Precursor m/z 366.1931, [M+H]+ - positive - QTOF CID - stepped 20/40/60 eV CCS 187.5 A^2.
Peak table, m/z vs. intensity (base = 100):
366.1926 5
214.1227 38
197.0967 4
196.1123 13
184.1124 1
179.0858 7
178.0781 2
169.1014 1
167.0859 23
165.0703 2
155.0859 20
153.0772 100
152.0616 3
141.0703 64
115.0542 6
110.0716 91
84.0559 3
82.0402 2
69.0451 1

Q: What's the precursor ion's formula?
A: C20H24N5O2+
Q: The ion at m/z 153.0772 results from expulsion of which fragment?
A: C14H15NO
Q: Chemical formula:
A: C20H23N5O2
Q: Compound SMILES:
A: CC(NC(=O)N1CC(OCc2cccc3ccccc23)C1)c1nncn1C
